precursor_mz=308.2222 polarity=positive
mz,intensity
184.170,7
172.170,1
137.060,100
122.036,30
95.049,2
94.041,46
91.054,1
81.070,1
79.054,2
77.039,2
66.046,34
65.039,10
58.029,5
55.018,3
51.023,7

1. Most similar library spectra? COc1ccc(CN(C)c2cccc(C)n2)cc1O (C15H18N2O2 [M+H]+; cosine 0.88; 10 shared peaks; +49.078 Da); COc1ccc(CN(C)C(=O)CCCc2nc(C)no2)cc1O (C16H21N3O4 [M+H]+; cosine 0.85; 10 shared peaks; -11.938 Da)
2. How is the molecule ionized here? [M+H]+
3. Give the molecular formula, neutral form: C18H29NO3
4. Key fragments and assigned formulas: 137.060 C8H9O2+, 122.036 C7H6O2+, 94.041 C6H6O+, 66.046 C5H6+, 65.039 C5H5+
5. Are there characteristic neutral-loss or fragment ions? 77.039 = phenyl
6. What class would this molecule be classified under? Phenols / Methoxyphenols
7. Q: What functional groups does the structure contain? amide; phenol; methoxy; benzene ring
8. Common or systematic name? Dihydrocapsaicin
9. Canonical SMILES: C(CCCCC(C)C)CC(=O)NCc1ccc(O)c(OC)c1
10. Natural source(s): Capsicum annuum, Capsicum pubescens
11. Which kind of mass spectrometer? Orbitrap ID-X, MSn scans merged into one pseudo-MS2
12. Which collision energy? stepped or merged NCE 15/20/40/60
